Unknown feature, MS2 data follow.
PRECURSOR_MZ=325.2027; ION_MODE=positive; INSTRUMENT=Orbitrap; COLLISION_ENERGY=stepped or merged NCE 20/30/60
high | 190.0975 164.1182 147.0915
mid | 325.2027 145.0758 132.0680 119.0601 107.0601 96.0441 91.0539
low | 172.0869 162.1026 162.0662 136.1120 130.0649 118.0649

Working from [M+H]+: M = 325.2027 - 1.0073 = 324.1954 Da.
A 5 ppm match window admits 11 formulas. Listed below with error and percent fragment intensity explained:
C19H24N4O +1.3 ppm, 100%
C16H25FN4O2 -2.3 ppm, 99%
C17H29N2O2P -3.8 ppm, 44%
Tied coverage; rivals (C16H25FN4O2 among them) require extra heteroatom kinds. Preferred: C19H24N4O, +1.3 ppm, RDBE 10.
Fragment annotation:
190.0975 C10H12N3O+, loss of C9H13N
164.1182 C9H14N3+, loss of C10H11NO
147.0915 C9H11N2+, loss of C10H14N2O
119.0601 C7H7N2+, loss of C12H18N2O
91.0539 C7H7+, loss of C12H18N4O; benzyl/tropylium
Parts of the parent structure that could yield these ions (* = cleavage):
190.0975 *C(=O)NC1CCN(c2ccccn2)C1
164.1182 *NC1CCN(c2ccccn2)C1
147.0915 *C1CCN(c2ccccn2)C1
91.0539 *Cc1ccccc1
Structure: O=C(NCCCc1ccccc1)NC1CCN(c2ccccn2)C1 (C19H24N4O).
